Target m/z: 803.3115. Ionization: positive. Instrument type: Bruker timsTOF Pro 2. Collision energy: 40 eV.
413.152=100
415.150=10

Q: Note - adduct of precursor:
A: [2M+Na]+
Q: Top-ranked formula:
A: C20H26N2O4S
